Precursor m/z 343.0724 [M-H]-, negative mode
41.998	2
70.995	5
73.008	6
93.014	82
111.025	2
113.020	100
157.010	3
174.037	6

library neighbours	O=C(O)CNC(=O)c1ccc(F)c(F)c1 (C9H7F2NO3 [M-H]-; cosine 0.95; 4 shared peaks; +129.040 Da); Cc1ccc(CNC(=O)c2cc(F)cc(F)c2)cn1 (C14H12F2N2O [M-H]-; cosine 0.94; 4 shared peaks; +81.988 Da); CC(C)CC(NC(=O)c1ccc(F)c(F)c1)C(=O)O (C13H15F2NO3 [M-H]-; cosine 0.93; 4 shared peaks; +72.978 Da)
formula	C18H14F2N2OS
fragments	73.008 C6H-
groups	amide, benzene ring, thiazole, aryl fluoride
name	3,5-DIFLUORO-N-{[4-(4-METHYL-1,3-THIAZOL-2-YL)PHENYL]METHYL}BENZAMIDE
smiles	Cc1csc(-c2ccc(CNC(=O)c3cc(F)cc(F)c3)cc2)n1
instrument	Orbitrap ID-X
collision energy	NCE 60%
